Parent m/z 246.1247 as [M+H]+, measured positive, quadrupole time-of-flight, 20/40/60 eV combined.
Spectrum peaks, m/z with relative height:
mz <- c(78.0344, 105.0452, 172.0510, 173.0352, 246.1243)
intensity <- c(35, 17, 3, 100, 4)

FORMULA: C13H15N3O2
SMILES: CCC(C)NC(=O)c1cnc2ccccn2c1=O
